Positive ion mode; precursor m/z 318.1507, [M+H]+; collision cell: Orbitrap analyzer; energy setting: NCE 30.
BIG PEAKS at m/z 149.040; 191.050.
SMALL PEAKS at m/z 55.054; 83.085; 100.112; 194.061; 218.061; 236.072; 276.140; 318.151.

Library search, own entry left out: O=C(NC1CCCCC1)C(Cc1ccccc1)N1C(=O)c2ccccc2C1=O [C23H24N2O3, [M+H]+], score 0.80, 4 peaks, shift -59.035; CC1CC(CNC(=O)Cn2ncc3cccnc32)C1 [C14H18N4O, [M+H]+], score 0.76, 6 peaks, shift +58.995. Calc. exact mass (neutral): 317.1427. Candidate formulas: C11H26ClFN3O2P (-0.3 ppm), C9H22F2N5O3P (+1.9 ppm), C18H20FNO3 (+2.2 ppm), C8H21F2N7O2S (-3.6 ppm), C10H19N7O5 (-4.2 ppm); 20 CHNOPSFCl formulas within 5 ppm. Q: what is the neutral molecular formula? C18H20FNO3. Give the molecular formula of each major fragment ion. 236.072 C12H11FNO3+, 218.061 C12H9FNO2+, 191.050 C11H8FO2+, 149.040 C9H6FO+, 100.112 C6H14N+, 83.085 C6H11+. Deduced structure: CC(=O)C1=C(O)C(=O)N(C2CCCCC2)C1c1ccc(F)cc1. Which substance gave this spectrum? 4-acetyl-1-cyclohexyl-5-(4-fluorophenyl)-3-hydroxy-1,5-dihydro-2H-pyrrol-2-one.
